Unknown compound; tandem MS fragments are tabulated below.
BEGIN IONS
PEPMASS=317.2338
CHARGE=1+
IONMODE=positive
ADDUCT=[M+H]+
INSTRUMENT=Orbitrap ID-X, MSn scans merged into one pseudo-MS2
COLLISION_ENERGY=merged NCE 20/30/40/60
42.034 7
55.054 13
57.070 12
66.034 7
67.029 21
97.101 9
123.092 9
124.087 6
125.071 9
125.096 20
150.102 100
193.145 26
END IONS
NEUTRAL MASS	316.2263
DIAGNOSTIC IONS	57.070 = butyl cation
FORMULA	C18H28N4O
SMILES	C1CN(C(=O)C2C(C)(C)C2(C)C)CCN1c1nc(C)cc(C)n1
